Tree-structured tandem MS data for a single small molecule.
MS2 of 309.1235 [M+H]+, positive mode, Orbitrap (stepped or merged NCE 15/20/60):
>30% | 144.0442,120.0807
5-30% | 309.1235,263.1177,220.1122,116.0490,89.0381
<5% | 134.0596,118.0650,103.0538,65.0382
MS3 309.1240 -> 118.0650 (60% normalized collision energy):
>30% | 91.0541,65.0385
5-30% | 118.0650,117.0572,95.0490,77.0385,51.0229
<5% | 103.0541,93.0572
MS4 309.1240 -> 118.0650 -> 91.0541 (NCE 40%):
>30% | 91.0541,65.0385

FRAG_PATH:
C18H17N2O3+ -(C10H9NO3)-> C8H8N+ -(CHN)-> C7H7+
Formula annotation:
C18H16N2O3
Resolved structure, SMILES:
O=C(NC(Cc1ccccc1)C(=O)O)c1cc2ccccc2[nH]1
